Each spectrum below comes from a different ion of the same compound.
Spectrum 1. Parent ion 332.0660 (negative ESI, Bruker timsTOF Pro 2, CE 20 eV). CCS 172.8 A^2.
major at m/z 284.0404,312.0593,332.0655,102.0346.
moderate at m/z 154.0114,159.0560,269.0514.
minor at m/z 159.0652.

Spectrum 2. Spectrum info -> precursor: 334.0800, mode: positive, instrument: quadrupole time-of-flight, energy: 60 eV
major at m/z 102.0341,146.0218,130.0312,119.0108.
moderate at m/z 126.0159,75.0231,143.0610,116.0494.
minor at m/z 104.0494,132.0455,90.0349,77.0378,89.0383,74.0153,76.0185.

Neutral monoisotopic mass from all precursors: 333.0733 from 332.0660 as [M-H]-; 333.0727 from 334.0800 as [M+H]+.
Question: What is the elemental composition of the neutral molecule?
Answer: C16H10F3N3O2
Question: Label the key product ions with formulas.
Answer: from the [M-H]- precursor, 312.0593 C16H8F2N3O2-; 284.0404 C15H6F2N2O2-; 159.0560 C9H7N2O-; 154.0114 C7H2F2NO-
Question: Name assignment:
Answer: 3-methyl-4-oxo-N-(2,3,4-trifluorophenyl)-3,4-dihydrophthalazine-1-carboxamide
Question: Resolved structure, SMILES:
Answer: Cn1nc(C(=O)Nc2ccc(F)c(F)c2F)c2ccccc2c1=O
